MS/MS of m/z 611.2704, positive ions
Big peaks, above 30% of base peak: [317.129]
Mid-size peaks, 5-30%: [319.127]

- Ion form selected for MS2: [2M+Na]+
- Which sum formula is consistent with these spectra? C15H22N2O2S
- Fragment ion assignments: 317.129 C15H22N2NaO2S+
- MS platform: Bruker timsTOF Pro 2
- CE: 20/40/60 eV combined
- CCS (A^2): 239.8
